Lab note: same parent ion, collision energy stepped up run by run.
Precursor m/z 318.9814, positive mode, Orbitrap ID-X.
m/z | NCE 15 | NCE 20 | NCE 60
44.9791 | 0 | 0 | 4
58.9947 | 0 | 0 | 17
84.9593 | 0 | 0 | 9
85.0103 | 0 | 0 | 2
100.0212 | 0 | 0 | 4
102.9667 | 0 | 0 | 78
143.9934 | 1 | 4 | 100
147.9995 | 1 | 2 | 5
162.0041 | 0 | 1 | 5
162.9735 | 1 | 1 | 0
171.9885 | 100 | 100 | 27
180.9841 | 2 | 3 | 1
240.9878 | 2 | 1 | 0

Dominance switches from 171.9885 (C6H6NOS2+) to 143.9934 (C5H6NS2+) across the collision energy range.
adduct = [M+H]+
fragments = 171.9885 C6H6NOS2+; 143.9934 C5H6NS2+; 58.9947 C2H3S+
formula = C9H10N4OS4
smiles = CSc1nnc(NC(=O)CSc2nc(C)cs2)s1
